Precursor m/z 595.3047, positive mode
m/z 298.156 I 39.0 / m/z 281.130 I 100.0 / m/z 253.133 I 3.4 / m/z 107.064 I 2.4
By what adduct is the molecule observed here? [2M+H]+
Monoisotopic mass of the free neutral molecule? 297.1477
Elemental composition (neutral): C17H19N3O2
Major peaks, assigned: 298.156 C17H20N3O2+; 281.130 C17H17N2O2+; 253.133 C16H17N2O+
Record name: 1-amino-4-methoxy-N-[(pyridin-3-yl)methyl]-2,3-dihydro-1H-indene-1-carboxamide
Annotated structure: COc1cccc2c1CCC2(N)C(=O)NCc1cccnc1
Instrument: Bruker timsTOF Pro 2
Which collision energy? 40 eV
Collision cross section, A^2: 234.3
